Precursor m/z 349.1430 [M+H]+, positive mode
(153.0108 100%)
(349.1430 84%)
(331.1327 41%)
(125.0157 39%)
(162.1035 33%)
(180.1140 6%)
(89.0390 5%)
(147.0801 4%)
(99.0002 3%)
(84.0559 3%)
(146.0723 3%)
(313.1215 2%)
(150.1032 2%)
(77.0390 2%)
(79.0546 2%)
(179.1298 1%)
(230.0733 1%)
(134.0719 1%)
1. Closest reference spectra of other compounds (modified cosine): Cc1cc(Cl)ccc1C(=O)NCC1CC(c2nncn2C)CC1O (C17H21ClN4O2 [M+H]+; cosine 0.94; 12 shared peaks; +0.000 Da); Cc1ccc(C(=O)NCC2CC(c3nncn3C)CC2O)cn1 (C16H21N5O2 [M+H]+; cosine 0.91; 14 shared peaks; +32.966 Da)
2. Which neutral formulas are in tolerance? C17H21ClN4O2 (+1.2 ppm), C10H23F3N6S2 (-5.9 ppm), C9H26Cl2N8S (-6.0 ppm), C10H17F5N6O2 (+6.9 ppm), C15H20ClF3N4 (+8.2 ppm); 82 CHNOPSFCl formulas within 10 ppm
3. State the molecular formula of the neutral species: C17H21ClN4O2
4. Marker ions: 125.0157 = chlorobenzyl
5. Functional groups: amide; alcohol; benzene ring; aryl chloride
6. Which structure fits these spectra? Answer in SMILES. Cc1cccc(C(=O)NCC2CC(c3nncn3C)CC2O)c1Cl
7. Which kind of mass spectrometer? Bruker timsTOF Pro 2
8. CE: stepped 20/40/60 eV
9. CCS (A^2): 181.5
